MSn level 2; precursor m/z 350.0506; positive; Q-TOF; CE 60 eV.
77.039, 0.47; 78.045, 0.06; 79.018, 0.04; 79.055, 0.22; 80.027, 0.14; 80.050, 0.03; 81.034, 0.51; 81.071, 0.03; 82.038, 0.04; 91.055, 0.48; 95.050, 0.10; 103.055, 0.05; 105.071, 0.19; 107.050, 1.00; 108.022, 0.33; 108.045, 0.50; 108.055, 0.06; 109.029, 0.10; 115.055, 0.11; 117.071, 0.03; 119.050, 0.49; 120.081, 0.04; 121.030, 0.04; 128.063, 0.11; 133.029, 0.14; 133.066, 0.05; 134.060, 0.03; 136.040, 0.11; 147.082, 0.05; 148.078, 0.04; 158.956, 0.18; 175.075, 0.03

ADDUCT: [M+H]+
NEUTRAL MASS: 349.0426
FORMULA: C15H16BrN3O2
FRAGMENTS: 108.045 C6H6NO+; 107.050 C7H7O+; 81.034 C5H5O+; 79.055 C6H7+; 77.039 C6H5+
SMILES: n1(Cc2ccc(C(=O)N3CCC34CCC4)o2)cc(Br)cn1
